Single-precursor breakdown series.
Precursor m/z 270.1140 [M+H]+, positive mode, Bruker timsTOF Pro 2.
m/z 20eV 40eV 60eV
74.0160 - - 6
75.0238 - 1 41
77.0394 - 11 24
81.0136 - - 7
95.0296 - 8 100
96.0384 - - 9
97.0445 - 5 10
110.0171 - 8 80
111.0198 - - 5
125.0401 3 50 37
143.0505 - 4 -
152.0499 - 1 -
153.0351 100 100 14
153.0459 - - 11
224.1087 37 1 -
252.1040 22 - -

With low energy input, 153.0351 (C8H6FO2+) is the prominent product ion; with high energy input, 95.0296 (C6H4F+) is.
Fragments	252.1040 C13H15FNO3+; 224.1087 C12H15FNO2+; 153.0351 C8H6FO2+; 125.0401 C7H6FO+; 110.0171 C6H3FO+; 97.0445 C6H6F+; 95.0296 C6H4F+
Formula	C13H16FNO4
Smiles	COc1cc(C(=O)NCC(C)(C)C(=O)O)ccc1F
